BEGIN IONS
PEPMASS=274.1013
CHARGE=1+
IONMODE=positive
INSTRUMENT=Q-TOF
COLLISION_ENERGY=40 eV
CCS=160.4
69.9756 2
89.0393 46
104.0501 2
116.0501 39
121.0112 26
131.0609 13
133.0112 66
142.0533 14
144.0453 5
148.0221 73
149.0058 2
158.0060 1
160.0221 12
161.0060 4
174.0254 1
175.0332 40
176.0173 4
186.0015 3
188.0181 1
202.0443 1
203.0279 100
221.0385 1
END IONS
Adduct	[M+H]+
Formula	C14H15N3OS
Smiles	Nc1nc(C(=O)NCC2CC2)c(-c2ccccc2)s1
